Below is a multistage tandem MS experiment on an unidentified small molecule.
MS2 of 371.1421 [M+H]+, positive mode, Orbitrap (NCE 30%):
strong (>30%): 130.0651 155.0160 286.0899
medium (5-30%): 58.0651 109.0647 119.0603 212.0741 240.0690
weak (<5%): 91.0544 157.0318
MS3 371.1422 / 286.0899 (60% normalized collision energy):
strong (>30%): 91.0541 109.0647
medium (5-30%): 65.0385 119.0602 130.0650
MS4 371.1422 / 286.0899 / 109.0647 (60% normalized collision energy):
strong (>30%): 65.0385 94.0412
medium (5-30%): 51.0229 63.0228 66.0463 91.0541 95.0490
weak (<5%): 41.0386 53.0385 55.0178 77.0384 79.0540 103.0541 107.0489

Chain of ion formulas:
C20H23N2O3S+, minus C4H7NO gives C16H16NO2S+
FORMULA: C20H22N2O3S
SMILES: Cc1ccc(S(=O)(=O)N2Cc3ccccc3CC2C(=O)N2CCC2)cc1
